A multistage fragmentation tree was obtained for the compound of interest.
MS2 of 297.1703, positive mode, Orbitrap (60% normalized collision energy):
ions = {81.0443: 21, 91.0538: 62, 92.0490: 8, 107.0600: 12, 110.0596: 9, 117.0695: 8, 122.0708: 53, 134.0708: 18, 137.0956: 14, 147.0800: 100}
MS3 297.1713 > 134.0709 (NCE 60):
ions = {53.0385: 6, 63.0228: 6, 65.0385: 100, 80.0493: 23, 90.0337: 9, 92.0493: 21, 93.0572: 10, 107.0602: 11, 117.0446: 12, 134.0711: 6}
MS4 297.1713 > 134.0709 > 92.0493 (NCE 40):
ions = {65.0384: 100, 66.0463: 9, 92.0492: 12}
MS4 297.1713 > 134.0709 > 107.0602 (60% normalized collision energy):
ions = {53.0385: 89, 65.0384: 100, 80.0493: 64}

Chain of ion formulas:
C17H21N4O+ -(C10H13NO)-> C7H8N3+ -(CH2N2)-> C6H6N+
C17H21N4O+ -(C10H13NO)-> C7H8N3+ -(CHN)-> C6H7N2+
- Anyone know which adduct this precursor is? [M+H]+
- Give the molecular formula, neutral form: C17H20N4O
- Top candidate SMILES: CC(C)c1ccc(C(=O)N2CCc3nc(N)ncc3C2)cc1
